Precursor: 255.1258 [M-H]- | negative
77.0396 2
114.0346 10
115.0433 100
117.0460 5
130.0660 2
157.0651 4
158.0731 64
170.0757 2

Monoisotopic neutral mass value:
256.1324
Possible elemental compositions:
C6H18ClFN8 (+1.5 ppm), C14H16N4O (+2.6 ppm), C8H18F2N4O3 (-6.3 ppm); 14 CHNOPSFCl formulas within 10 ppm
Molecular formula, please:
C14H16N4O
Assign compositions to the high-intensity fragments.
158.0731 C9H8N3-
Ring/double-bond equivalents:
9
Give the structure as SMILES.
O=C(NCCc1nc(-c2ccccc2)n[nH]1)C1CC1
Known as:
N-[2-(3-phenyl-1H-1,2,4-triazol-5-yl)ethyl]cyclopropanecarboxamide
Instrument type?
Bruker timsTOF Pro 2
Which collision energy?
60 eV
CCS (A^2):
166.8
